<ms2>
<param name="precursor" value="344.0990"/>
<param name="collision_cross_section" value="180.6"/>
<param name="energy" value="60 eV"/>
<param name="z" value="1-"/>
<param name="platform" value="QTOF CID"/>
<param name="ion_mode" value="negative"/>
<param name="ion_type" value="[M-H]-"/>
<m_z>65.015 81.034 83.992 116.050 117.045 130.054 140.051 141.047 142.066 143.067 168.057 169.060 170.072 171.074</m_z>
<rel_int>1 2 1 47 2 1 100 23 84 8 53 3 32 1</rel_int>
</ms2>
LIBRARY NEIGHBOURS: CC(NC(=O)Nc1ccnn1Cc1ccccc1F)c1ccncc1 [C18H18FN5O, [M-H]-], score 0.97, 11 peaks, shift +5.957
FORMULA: C16H16FN5OS
FRAGMENTS: 168.057 C10H6N3-, 142.066 C10H8N-, 140.051 C10H6N-
SMILES: CC(NC(=O)Nc1ccnn1Cc1ccccc1F)c1nccs1
